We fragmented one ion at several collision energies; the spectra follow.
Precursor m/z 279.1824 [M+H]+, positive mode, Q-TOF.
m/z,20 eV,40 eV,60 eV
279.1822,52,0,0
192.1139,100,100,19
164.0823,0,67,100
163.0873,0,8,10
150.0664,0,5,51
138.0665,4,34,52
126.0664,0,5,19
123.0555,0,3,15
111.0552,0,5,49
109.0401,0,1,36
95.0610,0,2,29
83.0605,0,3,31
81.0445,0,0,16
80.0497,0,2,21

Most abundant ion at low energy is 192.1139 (C10H14N3O+); at high energy it is 164.0823 (C8H10N3O+).
formula: C14H22N4O2
name: 1-methyl-3-{3-[(oxolan-3-yl)amino]piperidin-1-yl}-1,2-dihydropyrazin-2-one
smiles: Cn1ccnc(N2CCCC(NC3CCOC3)C2)c1=O
